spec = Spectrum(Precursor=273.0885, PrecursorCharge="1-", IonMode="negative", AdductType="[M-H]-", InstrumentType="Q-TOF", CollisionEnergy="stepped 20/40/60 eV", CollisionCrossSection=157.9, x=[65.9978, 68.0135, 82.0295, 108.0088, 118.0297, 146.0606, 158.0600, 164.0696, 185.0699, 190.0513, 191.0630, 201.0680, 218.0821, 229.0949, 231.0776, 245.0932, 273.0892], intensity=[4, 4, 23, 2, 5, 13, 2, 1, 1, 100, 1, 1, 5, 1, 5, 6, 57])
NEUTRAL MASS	274.0954
PRECURSOR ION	C14H13N2O4-
FRAGMENTS	190.0513 C10H8NO3-, 146.0606 C9H8NO-, 82.0295 C4H4NO-
FORMULA	C14H14N2O4
RDBE	9
GROUPS	carboxylic acid; amide; benzene ring
SMILES	O=C(O)CCc1ccc(NC(=O)Cc2ccon2)cc1
NAME	3-{4-[2-(1,2-oxazol-3-yl)acetamido]phenyl}propanoic acid
